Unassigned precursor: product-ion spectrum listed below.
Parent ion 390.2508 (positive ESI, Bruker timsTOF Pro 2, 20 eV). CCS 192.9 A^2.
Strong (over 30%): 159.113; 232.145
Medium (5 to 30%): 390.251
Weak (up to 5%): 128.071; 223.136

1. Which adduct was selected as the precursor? [M+H]+
2. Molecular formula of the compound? C20H31N5O3
3. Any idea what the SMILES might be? CNC(=O)CC1CN(C(=O)NCC2CCN(Cc3ccncc3)CC2)CC1O
